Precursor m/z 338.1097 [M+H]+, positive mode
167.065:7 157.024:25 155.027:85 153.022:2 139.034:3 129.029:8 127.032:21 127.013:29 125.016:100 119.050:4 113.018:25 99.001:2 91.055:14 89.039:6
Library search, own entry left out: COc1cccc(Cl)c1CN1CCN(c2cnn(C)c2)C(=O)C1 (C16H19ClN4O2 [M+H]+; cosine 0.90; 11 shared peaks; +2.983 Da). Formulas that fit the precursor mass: C16H20ClN3OS (+2.6 ppm), C8H15F4N5O5 (+4.4 ppm), C17H18F2NO2P (-5.6 ppm); 75 CHNOPSFCl formulas within 10 ppm. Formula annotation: C16H20ClN3OS. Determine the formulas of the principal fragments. 127.032 C5H7N2S+; 125.016 C5H5N2S+; 113.018 C4H5N2S+; 91.055 C7H7+; 89.039 C7H5+. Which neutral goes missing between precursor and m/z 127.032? C11H14ClNO. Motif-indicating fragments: 91.055 = benzyl/tropylium. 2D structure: COc1cccc(Cl)c1CNC1CCN(c2nccs2)CC1. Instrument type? Bruker timsTOF Pro 2. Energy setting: 40 eV. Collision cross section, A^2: 170.9.
